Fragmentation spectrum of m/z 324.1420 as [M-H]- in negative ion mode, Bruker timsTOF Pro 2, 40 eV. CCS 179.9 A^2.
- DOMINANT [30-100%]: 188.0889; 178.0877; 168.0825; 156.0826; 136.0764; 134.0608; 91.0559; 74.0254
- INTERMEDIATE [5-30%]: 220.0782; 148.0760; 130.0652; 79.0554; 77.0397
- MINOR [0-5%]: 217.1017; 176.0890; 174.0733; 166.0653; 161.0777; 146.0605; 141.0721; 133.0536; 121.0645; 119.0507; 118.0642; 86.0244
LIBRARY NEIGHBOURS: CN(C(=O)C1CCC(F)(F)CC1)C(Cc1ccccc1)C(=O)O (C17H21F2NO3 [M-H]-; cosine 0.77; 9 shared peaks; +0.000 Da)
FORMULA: C17H21F2NO3
GROUPS: carboxylic acid, amide, benzene ring
SMILES: O=C(O)CN(CCc1ccccc1)C(=O)C1CCC(F)(F)CC1
